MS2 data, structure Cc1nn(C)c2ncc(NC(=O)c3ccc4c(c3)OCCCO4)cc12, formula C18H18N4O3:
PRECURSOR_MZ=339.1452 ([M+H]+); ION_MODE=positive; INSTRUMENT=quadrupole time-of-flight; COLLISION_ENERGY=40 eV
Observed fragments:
109.029 Th / 0.071
121.065 Th / 0.077
134.072 Th / 0.050
137.024 Th / 0.124
148.051 Th / 0.049
149.024 Th / 0.184
149.060 Th / 0.066
161.083 Th / 0.154
162.090 Th / 0.244
164.083 Th / 0.143
177.055 Th / 0.920
189.078 Th / 1.000
228.102 Th / 0.053
241.109 Th / 0.057
269.104 Th / 0.049
339.146 Th / 0.788
